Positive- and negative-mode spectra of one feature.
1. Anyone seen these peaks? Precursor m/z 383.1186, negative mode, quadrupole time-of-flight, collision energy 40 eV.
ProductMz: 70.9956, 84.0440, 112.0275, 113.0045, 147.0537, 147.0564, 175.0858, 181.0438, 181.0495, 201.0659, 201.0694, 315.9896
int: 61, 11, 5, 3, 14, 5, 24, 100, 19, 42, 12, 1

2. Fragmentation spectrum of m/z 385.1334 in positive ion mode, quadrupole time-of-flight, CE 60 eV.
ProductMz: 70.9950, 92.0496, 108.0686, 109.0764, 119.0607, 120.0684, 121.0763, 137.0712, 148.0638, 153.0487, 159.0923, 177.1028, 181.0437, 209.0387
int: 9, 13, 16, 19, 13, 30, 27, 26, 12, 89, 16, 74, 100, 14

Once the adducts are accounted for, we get 384.1259 from 383.1186 as [M-H]-, 384.1261 from 385.1334 as [M+H]+.
FORMULA	C19H20N4O3S
FRAGMENTS	from the [M-H]- precursor, 201.0659 C11H9N2O2-; 181.0438 C8H9N2OS-; 175.0858 C10H11N2O-; 147.0564 C8H7N2O-; 84.0440 C4H6NO-
SMILES	O=C(Cc1csc(N2CCCC2=O)n1)Nc1cccc(N2CCCC2=O)c1
